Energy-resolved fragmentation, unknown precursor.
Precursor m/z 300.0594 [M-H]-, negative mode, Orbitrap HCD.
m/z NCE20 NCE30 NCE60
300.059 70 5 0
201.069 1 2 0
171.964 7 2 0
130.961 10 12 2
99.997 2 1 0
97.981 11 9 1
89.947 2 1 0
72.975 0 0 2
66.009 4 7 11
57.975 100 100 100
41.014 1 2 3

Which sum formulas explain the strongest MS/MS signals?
130.961 C2HN3S2-; 97.981 C2N3S-; 57.975 CNS-
Top-ranked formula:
C10H15N5O2S2
Structure, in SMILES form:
NC(=O)C1CCN(C(=O)CSc2nnc(N)s2)CC1
